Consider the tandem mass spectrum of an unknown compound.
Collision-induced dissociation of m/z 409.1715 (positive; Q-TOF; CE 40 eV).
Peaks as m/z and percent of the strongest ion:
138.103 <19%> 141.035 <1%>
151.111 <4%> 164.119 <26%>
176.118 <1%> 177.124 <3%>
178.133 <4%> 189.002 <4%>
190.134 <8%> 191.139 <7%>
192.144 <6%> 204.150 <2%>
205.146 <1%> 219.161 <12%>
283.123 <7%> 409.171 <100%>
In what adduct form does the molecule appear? [M+H]+
Which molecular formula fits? C19H25FN4O3S
Structure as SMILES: c1(F)cc(S(=O)(=O)N2CCCC(c3nnc4n3CCCCC4)C2)ccc1OC
